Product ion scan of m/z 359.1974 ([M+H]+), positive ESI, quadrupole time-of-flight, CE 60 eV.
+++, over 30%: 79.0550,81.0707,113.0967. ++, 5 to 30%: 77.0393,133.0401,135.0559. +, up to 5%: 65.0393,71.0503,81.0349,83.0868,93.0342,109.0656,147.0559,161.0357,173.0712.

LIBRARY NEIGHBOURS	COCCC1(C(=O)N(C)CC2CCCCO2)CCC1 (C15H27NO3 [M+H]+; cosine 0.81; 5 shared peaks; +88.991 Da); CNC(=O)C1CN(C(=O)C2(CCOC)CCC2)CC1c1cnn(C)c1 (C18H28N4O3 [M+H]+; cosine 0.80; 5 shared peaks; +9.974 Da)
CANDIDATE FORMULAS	C16H33F2O2PS (-1.6 ppm), C18H31O5P (-2.2 ppm), C20H26N2O4 (+2.4 ppm), C20H26F4O (-5.2 ppm), C14H27N6O3P (+5.3 ppm); 54 CHNOPSFCl formulas within 10 ppm
FORMULA	C20H26N2O4
FRAGMENTS	113.0967 C7H13O+, 81.0707 C6H9+, 79.0550 C6H7+
GROUPS	methoxy; benzene ring
SMILES	COC1(c2nc(-c3ccc(OC4CCOCC4)cc3)no2)CCCCC1
